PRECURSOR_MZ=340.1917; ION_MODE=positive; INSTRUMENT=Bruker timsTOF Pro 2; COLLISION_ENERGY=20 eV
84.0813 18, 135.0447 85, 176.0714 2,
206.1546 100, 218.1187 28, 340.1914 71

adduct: [M+H]+
candidate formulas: C14H25N7OS (+0.9 ppm), C21H25NO3 (+2.9 ppm), C15H30ClNO5 (+9.4 ppm); 31 CHNOPSFCl formulas within 10 ppm
formula: C21H25NO3
fragments: 218.1187 C13H16NO2+; 206.1546 C13H20NO+; 135.0447 C8H7O2+
groups: amide, phenol, benzene ring, piperidine
smiles: Cc1cccc(C(=O)N2CCC(Oc3c(C)cccc3C)CC2)c1O
